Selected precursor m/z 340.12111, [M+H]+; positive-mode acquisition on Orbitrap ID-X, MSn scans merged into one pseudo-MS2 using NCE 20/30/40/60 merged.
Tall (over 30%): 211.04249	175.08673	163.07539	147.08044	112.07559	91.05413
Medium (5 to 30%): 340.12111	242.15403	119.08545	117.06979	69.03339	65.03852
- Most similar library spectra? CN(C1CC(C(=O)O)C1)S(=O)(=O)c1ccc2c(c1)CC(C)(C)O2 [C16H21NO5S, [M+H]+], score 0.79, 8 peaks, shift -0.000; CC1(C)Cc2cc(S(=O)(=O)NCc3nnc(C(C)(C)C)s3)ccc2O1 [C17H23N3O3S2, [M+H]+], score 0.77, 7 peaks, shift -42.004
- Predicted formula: C16H21NO5S
- Tentative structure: CC1C(C(=O)O)CCN1S(=O)(=O)c1ccc2c(c1)CC(C)(C)O2
